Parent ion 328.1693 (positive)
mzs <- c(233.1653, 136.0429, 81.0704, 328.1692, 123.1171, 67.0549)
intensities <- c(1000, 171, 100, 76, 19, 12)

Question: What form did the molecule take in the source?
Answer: [M+H]+
Question: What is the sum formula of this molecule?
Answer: C15H25N3O3S
Question: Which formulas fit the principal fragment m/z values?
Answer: 233.1653 C14H21N2O+, 136.0429 C4H10NO2S+, 81.0704 C6H9+
Question: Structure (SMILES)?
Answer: CC(C)(NS(C)(=O)=O)c1noc(C(C2CCC2)C2CCC2)n1
Question: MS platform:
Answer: Bruker timsTOF Pro 2
Question: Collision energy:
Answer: 20 eV
Question: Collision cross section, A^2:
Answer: 174.4
